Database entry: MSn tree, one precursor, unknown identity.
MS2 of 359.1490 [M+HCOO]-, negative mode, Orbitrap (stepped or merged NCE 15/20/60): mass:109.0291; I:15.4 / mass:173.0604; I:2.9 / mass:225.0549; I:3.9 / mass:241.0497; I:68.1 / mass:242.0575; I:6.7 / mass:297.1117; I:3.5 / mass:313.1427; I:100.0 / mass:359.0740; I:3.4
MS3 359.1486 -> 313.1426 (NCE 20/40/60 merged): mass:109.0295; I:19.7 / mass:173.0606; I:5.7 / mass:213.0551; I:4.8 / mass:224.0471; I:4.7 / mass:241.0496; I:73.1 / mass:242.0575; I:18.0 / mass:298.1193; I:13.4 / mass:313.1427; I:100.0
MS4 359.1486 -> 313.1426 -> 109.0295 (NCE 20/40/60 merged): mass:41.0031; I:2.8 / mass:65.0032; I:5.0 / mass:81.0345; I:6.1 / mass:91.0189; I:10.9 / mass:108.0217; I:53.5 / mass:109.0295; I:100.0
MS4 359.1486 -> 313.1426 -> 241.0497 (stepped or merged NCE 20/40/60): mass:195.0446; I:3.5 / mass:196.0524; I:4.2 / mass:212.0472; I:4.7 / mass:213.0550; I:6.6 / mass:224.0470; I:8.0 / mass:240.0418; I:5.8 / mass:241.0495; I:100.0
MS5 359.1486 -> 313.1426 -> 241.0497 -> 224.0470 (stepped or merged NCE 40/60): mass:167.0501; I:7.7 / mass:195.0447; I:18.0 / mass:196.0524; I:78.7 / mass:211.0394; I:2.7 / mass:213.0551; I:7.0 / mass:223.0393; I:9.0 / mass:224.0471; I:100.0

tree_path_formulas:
C20H23O6- -(CH2O2)-> C19H21O4- -(C13H16O2)-> C6H5O2-
C20H23O6- -(CH2O2)-> C19H21O4- -(C5H12)-> C14H9O4- -(HO)-> C14H8O3-
{"formula": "C19H22O4", "np_class": "Shikimates and Phenylpropanoids > Lignans > Arylnaphthalene and aryltetralin lignans", "smiles": "COc1cc2c(cc1O)C(c1ccc(O)c(O)c1)C(C)C(C)C2", "name": "(+)-(7'S,8S,8'S)-3',4,4'-trihydroxy-5-methoxy-2,7'-cyclolignan"}
